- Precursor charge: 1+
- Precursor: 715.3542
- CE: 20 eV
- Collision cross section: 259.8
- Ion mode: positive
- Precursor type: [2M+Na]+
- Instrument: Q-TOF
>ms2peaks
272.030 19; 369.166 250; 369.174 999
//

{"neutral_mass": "346.1827", "formula": "C18H26N4OS"}
